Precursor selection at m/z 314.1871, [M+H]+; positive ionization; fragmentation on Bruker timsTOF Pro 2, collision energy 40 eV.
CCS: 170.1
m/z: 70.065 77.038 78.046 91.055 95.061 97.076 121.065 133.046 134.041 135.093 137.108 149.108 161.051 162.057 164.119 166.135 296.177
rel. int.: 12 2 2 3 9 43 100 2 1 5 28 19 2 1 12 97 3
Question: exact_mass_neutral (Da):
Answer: 313.1790
Question: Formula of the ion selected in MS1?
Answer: C18H24N3O2+
Question: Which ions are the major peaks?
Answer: 166.135 C9H16N3+, 149.108 C9H13N2+, 137.108 C8H13N2+, 121.065 C8H9O+, 97.076 C5H9N2+
Question: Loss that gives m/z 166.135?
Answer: C9H8O2
Question: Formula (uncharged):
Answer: C18H23N3O2
Question: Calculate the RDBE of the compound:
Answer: 9
Question: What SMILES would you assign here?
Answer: COc1ccc(CC(=O)N2CCCC(c3cc(C)[nH]n3)C2)cc1
